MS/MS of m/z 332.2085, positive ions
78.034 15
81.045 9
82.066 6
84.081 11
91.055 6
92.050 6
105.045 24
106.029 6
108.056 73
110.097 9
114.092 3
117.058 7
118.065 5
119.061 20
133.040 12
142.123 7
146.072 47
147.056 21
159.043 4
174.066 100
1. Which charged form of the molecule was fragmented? [M+H]+
2. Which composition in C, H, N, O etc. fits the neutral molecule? C17H25N5O2
3. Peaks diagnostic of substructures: 84.081 = tetrahydropyridinium (piperidine type)
4. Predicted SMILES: COCCN1CCCC(NC(=O)c2cnc3cc(C)nn3c2C)C1
5. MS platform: Bruker timsTOF Pro 2
6. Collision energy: 60 eV
7. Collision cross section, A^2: 191.4
